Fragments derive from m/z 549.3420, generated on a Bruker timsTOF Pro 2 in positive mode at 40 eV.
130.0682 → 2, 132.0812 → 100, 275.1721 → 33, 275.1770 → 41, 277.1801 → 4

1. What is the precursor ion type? [2M+H]+
2. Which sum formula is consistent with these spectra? C16H22N2O2
3. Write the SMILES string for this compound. CN(C(=O)C1Cc2ccccc2CN1)C1CCOCC1
